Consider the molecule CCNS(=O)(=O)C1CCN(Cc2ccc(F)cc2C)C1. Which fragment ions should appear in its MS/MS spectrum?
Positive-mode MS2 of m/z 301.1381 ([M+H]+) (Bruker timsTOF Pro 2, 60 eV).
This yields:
75.024:25 77.039:426 95.030:51[C6H4F+] 97.045:114[C6H6F+] 101.039:55[C8H5+] 102.047:37 103.055:390[C8H7+] 121.045:45[C8H6F+] 123.061:999[C8H8F+]
CCS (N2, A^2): 168.3
